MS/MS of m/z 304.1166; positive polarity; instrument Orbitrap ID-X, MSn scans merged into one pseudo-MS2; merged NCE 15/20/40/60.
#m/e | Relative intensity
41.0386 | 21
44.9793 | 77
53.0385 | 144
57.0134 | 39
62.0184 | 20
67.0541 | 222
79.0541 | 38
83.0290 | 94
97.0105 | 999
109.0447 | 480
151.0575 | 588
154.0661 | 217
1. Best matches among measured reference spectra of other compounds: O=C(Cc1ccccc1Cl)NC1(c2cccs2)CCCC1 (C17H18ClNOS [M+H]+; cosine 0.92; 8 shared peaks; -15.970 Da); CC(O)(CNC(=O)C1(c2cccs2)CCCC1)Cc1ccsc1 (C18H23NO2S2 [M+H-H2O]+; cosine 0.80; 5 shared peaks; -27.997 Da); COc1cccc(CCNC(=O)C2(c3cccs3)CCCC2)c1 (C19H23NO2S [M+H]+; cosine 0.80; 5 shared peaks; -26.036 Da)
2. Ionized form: [M+H]+
3. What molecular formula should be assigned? C17H18FNOS
4. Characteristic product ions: 109.0447 = fluorobenzyl
5. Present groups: amide, benzene ring, thiophene, aryl fluoride
6. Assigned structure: O=C(Cc1ccc(F)cc1)NC1(c2cccs2)CCCC1
